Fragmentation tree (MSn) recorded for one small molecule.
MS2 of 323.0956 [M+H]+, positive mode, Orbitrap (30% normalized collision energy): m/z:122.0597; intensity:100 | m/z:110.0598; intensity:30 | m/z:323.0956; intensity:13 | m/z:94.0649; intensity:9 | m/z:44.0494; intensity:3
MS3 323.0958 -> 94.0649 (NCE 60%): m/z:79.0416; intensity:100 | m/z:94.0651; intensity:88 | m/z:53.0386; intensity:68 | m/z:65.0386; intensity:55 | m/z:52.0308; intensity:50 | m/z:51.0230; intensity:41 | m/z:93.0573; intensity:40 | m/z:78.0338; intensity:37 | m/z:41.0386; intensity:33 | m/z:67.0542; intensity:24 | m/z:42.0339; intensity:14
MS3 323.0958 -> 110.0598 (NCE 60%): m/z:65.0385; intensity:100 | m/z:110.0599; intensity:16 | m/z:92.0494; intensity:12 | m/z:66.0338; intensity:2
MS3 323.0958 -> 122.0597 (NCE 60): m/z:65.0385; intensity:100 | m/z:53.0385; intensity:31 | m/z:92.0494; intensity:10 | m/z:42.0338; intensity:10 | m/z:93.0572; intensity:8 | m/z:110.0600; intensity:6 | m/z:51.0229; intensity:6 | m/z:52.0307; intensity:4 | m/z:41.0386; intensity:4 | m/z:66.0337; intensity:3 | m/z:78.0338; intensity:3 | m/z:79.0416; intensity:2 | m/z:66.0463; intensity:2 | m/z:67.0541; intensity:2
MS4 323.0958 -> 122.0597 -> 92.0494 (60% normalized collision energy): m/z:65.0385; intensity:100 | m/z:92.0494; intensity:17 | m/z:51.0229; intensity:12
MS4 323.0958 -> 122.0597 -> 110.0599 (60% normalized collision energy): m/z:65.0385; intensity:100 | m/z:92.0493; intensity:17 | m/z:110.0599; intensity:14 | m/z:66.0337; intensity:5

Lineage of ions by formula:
C16H17ClFN2O2+ -(C10H9ClFNO2)-> C6H8N+
C16H17ClFN2O2+ -(C10H9ClFNO)-> C6H8NO+
C16H17ClFN2O2+ -(C9H9ClFNO)-> C7H8NO+ -(CH2O)-> C6H6N+
C16H17ClFN2O2+ -(C9H9ClFNO)-> C7H8NO+ -(C)-> C6H8NO+
Q: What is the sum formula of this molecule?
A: C16H16ClFN2O2
Q: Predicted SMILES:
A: COc1ncccc1CN(C)C(=O)Cc1c(F)cccc1Cl
Q: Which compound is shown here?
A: 2-(2-CHLORO-6-FLUOROPHENYL)-N-[(2-METHOXYPYRIDIN-3-YL)METHYL]-N-METHYLACETAMIDE
